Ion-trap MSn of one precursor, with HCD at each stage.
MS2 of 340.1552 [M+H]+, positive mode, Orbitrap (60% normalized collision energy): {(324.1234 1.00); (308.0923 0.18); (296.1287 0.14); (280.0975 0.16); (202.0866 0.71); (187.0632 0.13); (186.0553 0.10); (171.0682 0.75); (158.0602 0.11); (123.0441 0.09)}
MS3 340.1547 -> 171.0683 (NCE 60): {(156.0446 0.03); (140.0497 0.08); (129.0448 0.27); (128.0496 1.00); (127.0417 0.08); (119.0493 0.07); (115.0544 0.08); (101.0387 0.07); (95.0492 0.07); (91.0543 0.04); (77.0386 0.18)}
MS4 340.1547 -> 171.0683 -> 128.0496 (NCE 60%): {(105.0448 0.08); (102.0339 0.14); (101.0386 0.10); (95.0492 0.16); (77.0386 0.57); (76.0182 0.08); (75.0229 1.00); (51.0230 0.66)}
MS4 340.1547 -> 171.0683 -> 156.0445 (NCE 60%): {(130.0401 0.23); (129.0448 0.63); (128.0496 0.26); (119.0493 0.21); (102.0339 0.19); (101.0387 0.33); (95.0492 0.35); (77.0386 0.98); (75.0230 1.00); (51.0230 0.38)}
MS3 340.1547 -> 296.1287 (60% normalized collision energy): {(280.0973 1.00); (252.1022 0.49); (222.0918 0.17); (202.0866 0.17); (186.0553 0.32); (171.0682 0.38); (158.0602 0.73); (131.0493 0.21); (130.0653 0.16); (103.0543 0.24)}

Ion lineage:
C20H22NO4+ -(C9H13O3)-> C11H9NO+ -(C2H3O)-> C9H6N+
C20H22NO4+ -(C9H13O3)-> C11H9NO+ -(CH3)-> C10H6NO+
C20H22NO4+ -(C2H4O)-> C18H18NO3+
Q: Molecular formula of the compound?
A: C20H21NO4
Q: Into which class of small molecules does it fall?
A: Isoquinolines and derivatives / Benzylisoquinolines
Q: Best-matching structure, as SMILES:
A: COc1ccc(Cc2nccc3cc(OC)c(OC)cc23)cc1OC
Q: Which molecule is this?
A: papaverine
Q: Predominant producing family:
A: Papaveraceae
